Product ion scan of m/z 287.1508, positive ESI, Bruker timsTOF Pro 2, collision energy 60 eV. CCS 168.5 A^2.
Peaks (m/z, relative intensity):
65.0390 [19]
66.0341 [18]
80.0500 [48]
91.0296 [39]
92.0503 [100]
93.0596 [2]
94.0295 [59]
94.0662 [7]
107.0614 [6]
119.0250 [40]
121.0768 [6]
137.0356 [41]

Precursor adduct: [M+H]+
Deduce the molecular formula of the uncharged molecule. C15H18N4O2
functional_groups: urea; pyridine
Connectivity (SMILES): O=C(Nc1cccc(OCC)n1)N(C)Cc1ccncc1
Identify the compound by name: 3-(6-ethoxypyridin-2-yl)-1-methyl-1-[(pyridin-4-yl)methyl]urea
